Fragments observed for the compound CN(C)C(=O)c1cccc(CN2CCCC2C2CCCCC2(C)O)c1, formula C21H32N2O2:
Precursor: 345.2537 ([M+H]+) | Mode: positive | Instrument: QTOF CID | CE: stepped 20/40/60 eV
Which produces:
- Strong (30-100%): 119.050 [C8H7O+]; 231.150 [C14H19N2O+]; 345.254 [C21H33N2O2+]
- Medium (5-30%): 91.055 [C7H7+]; 162.092 [C10H12NO+]; 189.057; 327.244 [C21H31N2O+]
